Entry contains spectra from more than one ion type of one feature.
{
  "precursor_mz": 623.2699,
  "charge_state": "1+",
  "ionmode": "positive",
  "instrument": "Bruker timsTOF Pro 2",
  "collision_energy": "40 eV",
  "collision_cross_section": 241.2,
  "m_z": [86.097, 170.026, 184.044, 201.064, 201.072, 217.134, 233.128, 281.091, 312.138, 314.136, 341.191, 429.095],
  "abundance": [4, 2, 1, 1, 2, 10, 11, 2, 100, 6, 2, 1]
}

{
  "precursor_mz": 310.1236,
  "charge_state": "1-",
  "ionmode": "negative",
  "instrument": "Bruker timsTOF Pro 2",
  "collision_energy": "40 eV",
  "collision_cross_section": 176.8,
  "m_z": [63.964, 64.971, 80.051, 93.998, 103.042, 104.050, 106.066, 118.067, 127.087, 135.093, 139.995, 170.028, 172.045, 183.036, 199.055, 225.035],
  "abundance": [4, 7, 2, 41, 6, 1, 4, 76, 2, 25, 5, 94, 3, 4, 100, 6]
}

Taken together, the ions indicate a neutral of 311.1313 from 623.2699 as [2M+H]+; 311.1309 from 310.1236 as [M-H]-.
- What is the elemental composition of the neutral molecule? C14H21N3O3S
- Interpreted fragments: from the [2M+H]+ precursor, 312.138 C14H22N3O3S+, 217.134 C13H17N2O+, 86.097 C5H12N+
- Assigned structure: CNS(=O)(=O)c1ccc(CNC(=O)NCC2CCC2)cc1
